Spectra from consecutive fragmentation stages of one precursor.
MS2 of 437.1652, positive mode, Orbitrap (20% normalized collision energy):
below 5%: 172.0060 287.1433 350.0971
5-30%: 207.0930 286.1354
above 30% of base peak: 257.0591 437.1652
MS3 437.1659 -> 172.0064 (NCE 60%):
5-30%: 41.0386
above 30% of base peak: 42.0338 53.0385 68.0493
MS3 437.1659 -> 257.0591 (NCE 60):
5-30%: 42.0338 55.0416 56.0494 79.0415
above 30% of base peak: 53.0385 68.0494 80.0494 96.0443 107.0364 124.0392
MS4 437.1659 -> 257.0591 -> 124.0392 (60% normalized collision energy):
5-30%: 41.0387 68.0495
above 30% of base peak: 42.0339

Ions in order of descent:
C20H26FN4O4S+ -(C14H20FN3O)-> C6H6NO3S+
C20H26FN4O4S+ -(C10H13FN2)-> C10H13N2O4S+
Adduct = [M+H]+
Formula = C20H25FN4O4S
Smiles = Cn1cc(S(=O)(=O)N2CCOCC2)cc1C(=O)N1CCN(c2ccc(F)cc2)CC1
Name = 4-({5-[4-(4-FLUOROPHENYL)PIPERAZINE-1-CARBONYL]-1-METHYL-1H-PYRROL-3-YL}SULFONYL)MORPHOLINE
